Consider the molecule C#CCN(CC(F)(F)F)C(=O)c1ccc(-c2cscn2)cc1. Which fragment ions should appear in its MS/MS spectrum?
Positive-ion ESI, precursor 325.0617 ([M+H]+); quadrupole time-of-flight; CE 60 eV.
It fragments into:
83.0118,4
89.0398,31
116.0503,26
127.0555,4
128.0628,15
129.0702,7
133.0118,42
134.0191,77
139.0546,5
140.0562,4
147.0267,10
159.0146,49
160.0226,100
171.0274,13
174.0374,9
186.0278,23
187.0326,14
188.0194,17
211.0264,4
213.0490,4
